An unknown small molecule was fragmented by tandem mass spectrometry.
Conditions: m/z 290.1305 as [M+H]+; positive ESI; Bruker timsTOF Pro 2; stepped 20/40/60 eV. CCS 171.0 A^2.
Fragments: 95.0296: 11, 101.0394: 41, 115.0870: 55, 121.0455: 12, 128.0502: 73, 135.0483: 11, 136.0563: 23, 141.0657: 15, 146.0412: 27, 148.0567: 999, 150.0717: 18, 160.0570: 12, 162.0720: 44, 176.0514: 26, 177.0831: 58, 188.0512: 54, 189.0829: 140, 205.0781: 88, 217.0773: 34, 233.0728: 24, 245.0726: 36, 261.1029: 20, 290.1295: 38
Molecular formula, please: C15H16FN3O2
Present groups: amide; lactam; benzene ring; indole; aryl fluoride
Proposed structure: CCN1CN(C(=O)Cc2c[nH]c3cc(F)ccc23)CC1=O
